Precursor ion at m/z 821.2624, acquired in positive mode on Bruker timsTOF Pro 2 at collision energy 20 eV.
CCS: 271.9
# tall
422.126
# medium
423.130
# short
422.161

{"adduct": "[2M+Na]+", "formula": "C19H21N5O3S", "fragments": "422.126 C19H21N5NaO3S+"}
